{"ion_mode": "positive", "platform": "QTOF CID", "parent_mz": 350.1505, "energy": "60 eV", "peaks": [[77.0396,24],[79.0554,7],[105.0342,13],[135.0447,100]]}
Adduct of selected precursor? [M+H]+. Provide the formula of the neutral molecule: C20H19N3O3. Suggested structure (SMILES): n1(C(C)C(=O)N(Cc2ccc3c(c2)OCO3)c2ccccc2)cccn1.
